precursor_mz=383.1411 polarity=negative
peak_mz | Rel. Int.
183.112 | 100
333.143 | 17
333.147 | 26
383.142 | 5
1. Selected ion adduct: [M-H]-
2. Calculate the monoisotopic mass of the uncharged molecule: 384.1497
3. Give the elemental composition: C18H22F2N2O5
4. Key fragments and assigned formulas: 333.147 C17H21N2O5-; 183.112 C9H15N2O2-
5. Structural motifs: amide, lactam, benzene ring
6. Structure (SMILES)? O=C(CN1CCCCCCC1=O)NCc1cc2c(cc1OC(F)F)OCO2
7. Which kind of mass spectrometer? Bruker timsTOF Pro 2
8. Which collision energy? 20/40 eV combined
9. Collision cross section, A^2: 184.6
